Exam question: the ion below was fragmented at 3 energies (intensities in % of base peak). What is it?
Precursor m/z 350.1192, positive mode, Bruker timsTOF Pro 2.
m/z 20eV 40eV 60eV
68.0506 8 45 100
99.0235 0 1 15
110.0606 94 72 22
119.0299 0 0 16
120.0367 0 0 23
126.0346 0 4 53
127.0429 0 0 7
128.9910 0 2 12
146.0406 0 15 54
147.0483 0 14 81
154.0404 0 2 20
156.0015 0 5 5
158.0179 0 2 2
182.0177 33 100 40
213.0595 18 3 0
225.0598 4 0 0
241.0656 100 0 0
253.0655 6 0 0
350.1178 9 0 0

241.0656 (C10H11ClFN4+) rules the low-energy spectrum, and 68.0506 (C4H6N+) rules the high-energy one.
Adduct: [M+H]+
Formula: C16H17ClFN5O
Smiles: Clc1cc(-n2cc(CN(C)Cc3c(C)noc3C)nn2)ccc1F
Name: {[1-(3-chloro-4-fluorophenyl)-1H-1,2,3-triazol-4-yl]methyl}[(3,5-dimethyl-1,2-oxazol-4-yl)methyl]methylamine
